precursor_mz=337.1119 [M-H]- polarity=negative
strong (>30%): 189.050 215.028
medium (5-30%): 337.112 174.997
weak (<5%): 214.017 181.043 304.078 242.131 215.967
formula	C18H18N4OS
fragments	215.028 C11H7N2OS-; 189.050 C10H9N2S-; 174.997 C8H3N2OS-
smiles	CN(C)c1ncccc1C(=O)Nc1ccc2nc(C3CC3)sc2c1
instrument	Bruker timsTOF Pro 2
collision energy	40 eV
ccs	190.4
